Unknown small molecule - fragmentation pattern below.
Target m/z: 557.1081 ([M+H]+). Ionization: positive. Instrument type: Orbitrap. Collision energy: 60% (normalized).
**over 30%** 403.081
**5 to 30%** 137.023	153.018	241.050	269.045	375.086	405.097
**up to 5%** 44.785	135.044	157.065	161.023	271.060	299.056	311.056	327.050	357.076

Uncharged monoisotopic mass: 556.1006
Report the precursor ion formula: C30H21O11+
Any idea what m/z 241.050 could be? C14H9O4+
Molecular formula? C30H20O11
Degrees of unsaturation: 21
Which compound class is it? Biflavonoids and polyflavonoids
Identify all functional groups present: ketone, phenol, benzene ring
Suggested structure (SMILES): O=C1c2c(O)cc(O)cc2OC(c2ccc(O)c(O)c2)C1c1c(O)cc(O)c2c(=O)cc(-c3ccc(O)cc3)oc12
What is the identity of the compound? 3'-Hydroxy-Volkensiflavon
Reported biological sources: Garcinia nervosa
